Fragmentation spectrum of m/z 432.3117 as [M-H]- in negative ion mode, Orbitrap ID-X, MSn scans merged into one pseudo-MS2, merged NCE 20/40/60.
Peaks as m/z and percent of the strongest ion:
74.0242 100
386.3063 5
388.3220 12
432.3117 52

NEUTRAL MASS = 433.3192
FORMULA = C26H43NO4
CLASS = Steroids and steroid derivatives
NP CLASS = Terpenoids; Steroids
GROUPS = carboxylic acid, amide, alcohol, steroid-type tetracycle
NAME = Glycolithocholic acid
SMILES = CC(CCC(=O)NCC(=O)O)C1CCC2C3CCC4CC(O)CCC4(C)C3CCC12C
MAIN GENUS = Homo
